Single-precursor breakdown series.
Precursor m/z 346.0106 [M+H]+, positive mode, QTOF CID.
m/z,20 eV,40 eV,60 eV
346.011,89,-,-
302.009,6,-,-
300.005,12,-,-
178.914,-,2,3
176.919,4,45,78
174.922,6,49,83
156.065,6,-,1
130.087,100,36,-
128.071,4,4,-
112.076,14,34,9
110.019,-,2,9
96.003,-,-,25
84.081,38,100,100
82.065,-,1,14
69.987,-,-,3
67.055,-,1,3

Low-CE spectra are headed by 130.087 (C6H12NO2+); high-CE spectra are headed by 84.081 (C5H10N+).
Q: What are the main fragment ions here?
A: 300.005 C12H15BrNOS+, 174.922 C5H4BrS+, 130.087 C6H12NO2+, 112.076 C6H10NO+, 96.003 C5H4S+, 84.081 C5H10N+, 82.065 C5H8N+
Q: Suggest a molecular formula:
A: C13H16BrNO3S
Q: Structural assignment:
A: CC1(C(=O)O)CCN(C(=O)CCc2cc(Br)cs2)C1
